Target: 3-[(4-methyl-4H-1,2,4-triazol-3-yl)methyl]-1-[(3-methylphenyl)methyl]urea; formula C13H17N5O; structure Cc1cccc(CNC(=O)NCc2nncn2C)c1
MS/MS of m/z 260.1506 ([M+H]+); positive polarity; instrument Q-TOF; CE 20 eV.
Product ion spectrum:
strong (>30%): 113.082 139.062
medium (5-30%): 84.056 105.070 96.056
weak (<5%): 260.151
